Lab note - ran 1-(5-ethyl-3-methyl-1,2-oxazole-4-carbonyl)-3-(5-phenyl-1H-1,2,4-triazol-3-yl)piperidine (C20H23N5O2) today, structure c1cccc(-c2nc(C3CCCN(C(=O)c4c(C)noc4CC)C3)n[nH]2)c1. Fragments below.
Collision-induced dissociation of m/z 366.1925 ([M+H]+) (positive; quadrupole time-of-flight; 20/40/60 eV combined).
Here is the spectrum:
strong (>30%): 366.1935 138.0555
medium (5-30%): 255.1247 229.1455 212.1188 82.0296
weak (<5%): 200.1192
